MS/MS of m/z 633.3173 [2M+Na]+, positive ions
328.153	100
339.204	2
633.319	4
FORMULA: C17H23NO4
PRECURSOR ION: C34H46N2NaO8+
INSTRUMENT: Bruker timsTOF Pro 2
COLLISION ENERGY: 20/40/60 eV combined
CCS: 254.4
